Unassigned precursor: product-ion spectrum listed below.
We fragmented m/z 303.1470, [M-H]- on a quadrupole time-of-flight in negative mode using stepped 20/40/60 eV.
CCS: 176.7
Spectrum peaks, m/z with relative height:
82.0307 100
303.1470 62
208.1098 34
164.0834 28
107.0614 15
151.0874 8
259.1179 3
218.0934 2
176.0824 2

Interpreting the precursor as [M-H]- gives M = 303.1470 + 1.0073, i.e. 304.1543 Da.
Filtering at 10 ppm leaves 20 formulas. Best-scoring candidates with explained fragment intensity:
C15H20N4O3 +2.4 ppm, 100%
C13H25N2O4P -3.0 ppm, 99%
C14H25ClN2O3 -3.6 ppm, 97%
C10H21ClN8O +5.2 ppm, 99%
C9H21N8O2P +5.8 ppm, 100%
Tie-break: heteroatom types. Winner C15H20N4O3 (+2.4 ppm, RDBE 8); runner-up C9H21N8O2P needs more element kinds.
The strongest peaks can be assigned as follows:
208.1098 C10H14N3O2-, loss of C5H5NO
164.0834 C8H10N3O-, loss of C7H9NO2
151.0874 C8H11N2O-, loss of C7H8N2O2
107.0614 C6H7N2-, loss of C9H12N2O3
82.0307 C4H4NO-, loss of C11H15N3O2
The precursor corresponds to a C15H20N4O3 species with structure Cc1cc(CN(C)C(=O)c2n[nH]c3c2CC(C)OC3C)no1.
